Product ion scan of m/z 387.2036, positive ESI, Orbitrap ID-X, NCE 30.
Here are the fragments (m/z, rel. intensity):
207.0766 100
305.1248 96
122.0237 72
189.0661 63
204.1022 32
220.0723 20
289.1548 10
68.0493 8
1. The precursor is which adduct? [M+H]+
2. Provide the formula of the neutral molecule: C20H26N4O4
3. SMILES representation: C1CCCCC1Oc1cc(C(=O)N2CC(O)CC2c2nnc(CC)o2)ccn1
